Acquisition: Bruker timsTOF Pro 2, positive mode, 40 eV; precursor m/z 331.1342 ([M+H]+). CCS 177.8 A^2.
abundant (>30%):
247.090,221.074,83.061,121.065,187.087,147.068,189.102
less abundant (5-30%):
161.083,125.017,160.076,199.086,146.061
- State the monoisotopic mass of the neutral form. 330.1263
- Which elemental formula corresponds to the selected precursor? C15H19N6OS+
- Identify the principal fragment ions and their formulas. 247.090 C13H15N2OS+; 221.074 C11H13N2OS+; 189.102 C11H13N2O+; 187.087 C11H11N2O+; 125.017 C5H5N2S+; 121.065 C8H9O+
- Ion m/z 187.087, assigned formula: C11H11N2O+
- What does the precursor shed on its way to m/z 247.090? C2H4N4
- Which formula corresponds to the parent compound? C15H18N6OS
- Index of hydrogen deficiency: 10
- Key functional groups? methoxy; thioether; benzene ring; imidazole
- Structure, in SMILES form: COc1ccc(-n2ccnc2SC(C)c2nnnn2C)c(C)c1
